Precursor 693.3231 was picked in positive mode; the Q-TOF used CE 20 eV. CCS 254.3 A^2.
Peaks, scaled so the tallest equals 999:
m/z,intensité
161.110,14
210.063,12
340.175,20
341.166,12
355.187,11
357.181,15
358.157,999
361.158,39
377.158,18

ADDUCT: [2M+Na]+
FORMULA: C17H25N3O2S
RDBE: 7
SMILES: CCN(CC)C(=O)c1cccnc1SC(C)C(=O)N1CCCC1
